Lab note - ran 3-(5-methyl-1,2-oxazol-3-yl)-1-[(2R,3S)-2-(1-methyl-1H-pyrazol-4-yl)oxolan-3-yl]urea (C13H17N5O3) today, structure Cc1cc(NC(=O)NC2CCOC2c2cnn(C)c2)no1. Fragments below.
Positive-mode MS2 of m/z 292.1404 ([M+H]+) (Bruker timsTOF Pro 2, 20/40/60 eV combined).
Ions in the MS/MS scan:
80.0497 ... 11%, 95.0605 ... 32%, 99.0554 ... 18%, 107.0604 ... 13%, 109.0762 ... 19%, 121.0767 ... 21%, 125.0350 ... 46%, 133.0765 ... 17%, 138.1033 ... 32%, 150.1030 ... 46%, 151.0869 ... 21%, 168.1139 ... 100%, 176.0820 ... 17%, 194.0930 ... 23%, 210.0879 ... 44%
CCS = 167.1
